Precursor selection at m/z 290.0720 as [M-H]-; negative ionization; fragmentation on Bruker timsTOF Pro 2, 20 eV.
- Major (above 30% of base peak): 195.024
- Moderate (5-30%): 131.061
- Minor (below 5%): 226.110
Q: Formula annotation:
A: C12H13N5O2S
Q: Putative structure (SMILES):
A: Cc1n[nH]c(CN(C)S(=O)(=O)c2cccc(C#N)c2)n1
